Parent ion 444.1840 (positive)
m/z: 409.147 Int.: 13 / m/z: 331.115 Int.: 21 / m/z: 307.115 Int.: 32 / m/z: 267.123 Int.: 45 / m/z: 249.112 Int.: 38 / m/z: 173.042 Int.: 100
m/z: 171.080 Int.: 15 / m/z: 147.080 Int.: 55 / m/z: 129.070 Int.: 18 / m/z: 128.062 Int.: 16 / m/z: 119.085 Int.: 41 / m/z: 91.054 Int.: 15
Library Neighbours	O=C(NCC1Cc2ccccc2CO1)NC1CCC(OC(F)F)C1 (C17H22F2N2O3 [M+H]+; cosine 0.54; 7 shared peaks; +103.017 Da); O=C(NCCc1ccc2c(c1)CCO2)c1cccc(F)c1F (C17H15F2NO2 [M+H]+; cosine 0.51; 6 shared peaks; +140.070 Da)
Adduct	[M+NH4]+
Formula	C24H26O5S
Smiles	Cc1ccc(C2OC(CO)C(O)C(O)C2O)cc1Cc1ccc(-c2ccccc2)s1
Instrument	Orbitrap ID-X, MSn scans merged into one pseudo-MS2
Collision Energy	stepped or merged NCE 15/20/40/60
